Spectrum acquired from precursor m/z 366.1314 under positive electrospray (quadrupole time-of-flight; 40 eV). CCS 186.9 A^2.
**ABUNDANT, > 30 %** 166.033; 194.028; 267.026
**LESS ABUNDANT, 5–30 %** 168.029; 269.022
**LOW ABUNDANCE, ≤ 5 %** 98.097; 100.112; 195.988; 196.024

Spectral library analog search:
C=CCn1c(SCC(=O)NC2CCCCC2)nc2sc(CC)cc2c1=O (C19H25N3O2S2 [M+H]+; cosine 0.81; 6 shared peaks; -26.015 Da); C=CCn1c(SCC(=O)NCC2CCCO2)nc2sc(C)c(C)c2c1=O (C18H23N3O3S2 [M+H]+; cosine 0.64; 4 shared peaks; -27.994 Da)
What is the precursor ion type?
[M+H]+
Formula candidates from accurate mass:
C17H23N3O2S2 (+2.6 ppm), C10H23F3N5O2PS (-5.7 ppm), C14H16F5N5O (-9.3 ppm); 96 CHNOPSFCl formulas within 10 ppm
What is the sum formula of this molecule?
C17H23N3O2S2
Molecular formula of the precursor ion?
C17H24N3O2S2+
Ring/double-bond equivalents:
8
Canonical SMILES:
C1CCCCN(C(=O)CSc2nc3sc(C)c(C)c3c(=O)n2C)C1
